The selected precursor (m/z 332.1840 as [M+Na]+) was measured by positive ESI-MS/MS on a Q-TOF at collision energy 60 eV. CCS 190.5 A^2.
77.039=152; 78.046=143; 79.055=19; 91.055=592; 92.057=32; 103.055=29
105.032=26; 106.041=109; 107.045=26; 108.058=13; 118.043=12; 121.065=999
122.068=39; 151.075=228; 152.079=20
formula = C17H27NO4
fragments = 151.075 C9H11O2+, 121.065 C8H9O+, 91.055 C7H7+, 78.046 C6H6+, 77.039 C6H5+
groups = amide, methoxy, benzene ring
smiles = C(=O)(COCC)N(Cc1ccc(OC)cc1OC)C(C)(C)C
name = N-tert-butyl-N-[(2,4-dimethoxyphenyl)methyl]-2-ethoxyacetamide
